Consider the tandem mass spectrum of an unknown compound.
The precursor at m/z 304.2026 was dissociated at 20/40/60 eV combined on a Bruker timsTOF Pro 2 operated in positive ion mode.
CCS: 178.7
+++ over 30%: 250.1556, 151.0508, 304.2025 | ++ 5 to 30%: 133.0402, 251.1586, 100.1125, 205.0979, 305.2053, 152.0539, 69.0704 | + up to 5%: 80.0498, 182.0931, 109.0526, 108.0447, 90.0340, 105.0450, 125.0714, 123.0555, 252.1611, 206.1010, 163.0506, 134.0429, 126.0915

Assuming [M+H]+, what neutral mass results? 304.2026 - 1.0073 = 303.1953 Da.
Of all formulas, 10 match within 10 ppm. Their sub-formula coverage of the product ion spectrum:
C14H26FN3O3 -1.6 ppm, 10%
C17H25N3O2 +2.1 ppm, 87%
C12H26ClN7 +5.0 ppm, 43%
C10H22FN9O +7.2 ppm, 12%
Top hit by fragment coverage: C17H25N3O2 [+2.1 ppm, RDBE 7]
The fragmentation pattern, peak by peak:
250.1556 C13H20N3O2+, loss of C4H6
205.0979 C11H13N2O2+, loss of C6H13N
151.0508 C7H7N2O2+, loss of C10H19N
133.0402 C7H5N2O+, loss of C10H21NO
100.1125 C6H14N+, loss of C11H12N2O2
Rough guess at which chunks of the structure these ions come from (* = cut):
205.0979 *C(=O)NCc1ccnc(OCC2CC2)c1
151.0508 *Oc1cc(CNC(*)=O)ccn1
133.0402 *C(=O)NCc1ccnc(*)c1
100.1125 *N(C)CC1CCC1
Match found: C17H25N3O2 / CN(CC1CCC1)C(=O)NCc1ccnc(OCC2CC2)c1
